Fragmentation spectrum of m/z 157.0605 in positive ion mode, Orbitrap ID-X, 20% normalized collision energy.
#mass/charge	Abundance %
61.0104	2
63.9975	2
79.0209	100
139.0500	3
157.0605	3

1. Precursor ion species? [M+H]+
2. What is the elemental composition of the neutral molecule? C6H8N2O3
